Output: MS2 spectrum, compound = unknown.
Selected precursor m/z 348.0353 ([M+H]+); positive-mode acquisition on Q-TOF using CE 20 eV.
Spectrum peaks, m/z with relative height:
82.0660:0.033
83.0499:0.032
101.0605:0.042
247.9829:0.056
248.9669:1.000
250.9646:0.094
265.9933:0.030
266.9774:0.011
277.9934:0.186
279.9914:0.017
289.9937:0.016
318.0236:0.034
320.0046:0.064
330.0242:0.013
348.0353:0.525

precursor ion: C15H15BrN3O2+
fragments: 320.0046 C13H11BrN3O2+; 318.0236 C14H13BrN3O+; 277.9934 C11H9BrN3O+; 248.9669 C10H6BrN2O+; 247.9829 C10H7BrN3+
formula: C15H14BrN3O2
rdbe: 10
smiles: O=C(c1ccn(-c2cccc(Br)c2)n1)N1CCC12COC2
name: 1-[1-(3-bromophenyl)-1H-pyrazole-3-carbonyl]-6-oxa-1-azaspiro[3.3]heptane
